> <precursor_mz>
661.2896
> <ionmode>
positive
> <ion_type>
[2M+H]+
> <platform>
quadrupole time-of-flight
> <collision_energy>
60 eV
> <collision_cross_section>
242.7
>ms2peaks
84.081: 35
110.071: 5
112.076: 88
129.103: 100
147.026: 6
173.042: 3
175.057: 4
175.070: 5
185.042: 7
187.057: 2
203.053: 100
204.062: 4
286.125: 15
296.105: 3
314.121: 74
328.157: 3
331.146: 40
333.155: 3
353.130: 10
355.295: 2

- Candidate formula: C18H22N2O2S
- Give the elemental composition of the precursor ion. C36H45N4O4S2+
- 2D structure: NC(=O)C1CCCN(C(=O)CCCc2csc3ccccc23)C1
